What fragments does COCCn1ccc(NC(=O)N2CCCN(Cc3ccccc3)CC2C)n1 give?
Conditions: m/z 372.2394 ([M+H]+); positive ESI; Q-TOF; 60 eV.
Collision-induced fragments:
81.0457 8
91.0551 100
93.0452 2
108.0568 9
109.0404 2
110.0358 11
113.1078 2
118.0409 5
136.0512 74
168.0776 14
205.1713 3
